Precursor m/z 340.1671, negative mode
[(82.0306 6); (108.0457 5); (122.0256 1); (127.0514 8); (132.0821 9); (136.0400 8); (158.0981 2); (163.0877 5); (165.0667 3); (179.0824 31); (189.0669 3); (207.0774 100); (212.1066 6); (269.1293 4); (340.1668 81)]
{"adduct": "[M-H]-", "neutral_mass": "341.1739", "candidate_formulas": "C19H23N3O3 (+1.3 ppm), C14H26F3N3OS (-1.4 ppm), C17H25F2N3S (+1.9 ppm), C11H27N5O5S (+3.2 ppm), C13H24N7O2P (+4.3 ppm); 42 CHNOPSFCl formulas within 10 ppm", "formula": "C19H23N3O3", "smiles": "CCNC(=O)CNC(=O)c1ccoc1CN1c2ccccc2CC1C", "instrument": "Bruker timsTOF Pro 2", "collision_energy": "20 eV", "ccs": "187.0"}
